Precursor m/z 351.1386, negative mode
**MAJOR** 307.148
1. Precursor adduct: [M-H]-
2. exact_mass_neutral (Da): 352.1457
3. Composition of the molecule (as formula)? C17H24N2O4S
4. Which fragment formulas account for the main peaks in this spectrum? 307.148 C16H23N2O2S-
5. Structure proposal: C1CCC(N2CCC(OC)C2)C1N(C)C(=O)c1ccc(C(=O)O)s1
6. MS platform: Bruker timsTOF Pro 2
7. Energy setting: 20 eV
8. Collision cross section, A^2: 212.0
